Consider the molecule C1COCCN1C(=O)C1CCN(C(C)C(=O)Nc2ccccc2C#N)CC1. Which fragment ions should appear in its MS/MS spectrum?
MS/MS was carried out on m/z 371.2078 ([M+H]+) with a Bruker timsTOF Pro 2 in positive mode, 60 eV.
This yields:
<pre>
67.054: 39
70.029: 115
79.055: 44
81.070: 115
82.065: 148
88.076: 84
94.066: 100
95.050: 43
98.097: 45
108.082: 68
109.089: 230
110.061: 75
110.097: 809
114.056: 161
120.082: 144
131.061: 76
138.092: 999
145.076: 64
182.118: 672
225.160: 338
</pre>
Ion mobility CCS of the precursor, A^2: 192.6
